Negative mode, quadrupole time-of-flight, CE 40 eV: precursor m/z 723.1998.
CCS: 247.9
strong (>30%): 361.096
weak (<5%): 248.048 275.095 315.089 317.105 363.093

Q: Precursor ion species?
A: [2M-H]-
Q: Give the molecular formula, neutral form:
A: C18H19ClN2O4
Q: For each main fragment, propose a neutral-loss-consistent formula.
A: 361.096 C18H18ClN2O4-; 317.105 C17H18ClN2O2-
Q: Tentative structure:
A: CC(C)C(NC(=O)c1ccc(=O)n(Cc2ccccc2Cl)c1)C(=O)O
